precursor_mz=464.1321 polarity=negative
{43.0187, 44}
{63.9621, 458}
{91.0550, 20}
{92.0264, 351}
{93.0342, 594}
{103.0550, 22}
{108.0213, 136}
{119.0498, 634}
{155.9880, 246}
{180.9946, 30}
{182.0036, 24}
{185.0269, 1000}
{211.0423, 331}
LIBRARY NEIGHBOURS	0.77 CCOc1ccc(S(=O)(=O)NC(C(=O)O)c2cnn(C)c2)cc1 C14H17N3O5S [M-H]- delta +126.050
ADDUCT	[M-H]-
FORMULA	C21H27N3O5S2
FRAGMENTS	119.0498 C8H7O-; 93.0342 C6H5O-; 63.9621 O2S-; 43.0187 C2H3O-
SMILES	CCOc1ccc(S(=O)(=O)C2CS(=O)(=O)CC2N2CCN(c3ccccn3)CC2)cc1
INSTRUMENT	Orbitrap ID-X, MSn scans merged into one pseudo-MS2
COLLISION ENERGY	NCE 20/30/40/60 merged
